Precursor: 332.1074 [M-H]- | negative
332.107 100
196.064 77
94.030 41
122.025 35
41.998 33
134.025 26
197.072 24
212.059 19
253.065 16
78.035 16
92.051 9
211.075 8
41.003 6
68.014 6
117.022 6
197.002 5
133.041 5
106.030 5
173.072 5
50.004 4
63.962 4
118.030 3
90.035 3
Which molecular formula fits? C16H19N3O3S. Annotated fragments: 197.072 C12H9N2O-, 196.064 C12H8N2O-, 41.998 CNO-. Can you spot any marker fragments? 41.998 = cyanate. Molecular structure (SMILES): C(=O)(Nc1ccc(S(=O)(=O)NC(C)(C)C)cc1)c1ccncc1. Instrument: Orbitrap ID-X, MSn scans merged into one pseudo-MS2. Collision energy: stepped or merged NCE 20/40/60.
